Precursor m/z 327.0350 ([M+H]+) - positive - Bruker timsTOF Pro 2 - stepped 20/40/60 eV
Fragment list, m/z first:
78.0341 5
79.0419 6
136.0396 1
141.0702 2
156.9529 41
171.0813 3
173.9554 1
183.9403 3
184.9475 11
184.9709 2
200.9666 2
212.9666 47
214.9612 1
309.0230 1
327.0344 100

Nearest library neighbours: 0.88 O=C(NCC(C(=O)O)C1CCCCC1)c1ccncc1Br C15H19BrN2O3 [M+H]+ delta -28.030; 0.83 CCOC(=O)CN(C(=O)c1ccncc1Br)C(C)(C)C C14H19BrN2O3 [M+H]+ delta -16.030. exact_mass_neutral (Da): 326.0266. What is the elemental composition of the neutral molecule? C13H15BrN2O3. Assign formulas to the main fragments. 212.9666 C7H6BrN2O+; 184.9475 C6H4BrNO+; 156.9529 C5H4BrN+; 79.0419 C5H5N+; 78.0341 C5H4N+. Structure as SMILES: O=C(NCC(CC1CC1)C(=O)O)c1ccncc1Br.
